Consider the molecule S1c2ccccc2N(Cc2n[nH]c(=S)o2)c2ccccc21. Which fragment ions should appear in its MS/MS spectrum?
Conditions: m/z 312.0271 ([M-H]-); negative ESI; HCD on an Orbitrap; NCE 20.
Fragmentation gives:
57.975, 1.00; 113.989, 1.00; 312.026, 0.24; 280.054, 0.16
